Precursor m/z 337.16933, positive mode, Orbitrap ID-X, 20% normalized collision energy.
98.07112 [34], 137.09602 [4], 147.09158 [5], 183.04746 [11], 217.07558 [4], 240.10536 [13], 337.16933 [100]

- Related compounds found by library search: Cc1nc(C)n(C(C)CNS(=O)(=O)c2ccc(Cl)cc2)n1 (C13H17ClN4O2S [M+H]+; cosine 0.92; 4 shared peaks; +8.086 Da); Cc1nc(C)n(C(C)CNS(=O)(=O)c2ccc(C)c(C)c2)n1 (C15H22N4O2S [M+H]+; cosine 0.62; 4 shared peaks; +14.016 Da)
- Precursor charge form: [M+H]+
- Mass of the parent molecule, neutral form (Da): 336.1620
- Possible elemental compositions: C16H24N4O2S (+0.2 ppm), C14H18F2N8 (-0.6 ppm), C15H28O6S (+4.1 ppm), C14H29N2O3PS (-4.8 ppm); 20 CHNOPSFCl formulas within 5 ppm
- Which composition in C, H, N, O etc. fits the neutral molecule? C16H24N4O2S
- Sum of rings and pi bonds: 7
- Give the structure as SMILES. Cc1cc(C)c(S(=O)(=O)NCC(C)n2nc(C)nc2C)c(C)c1
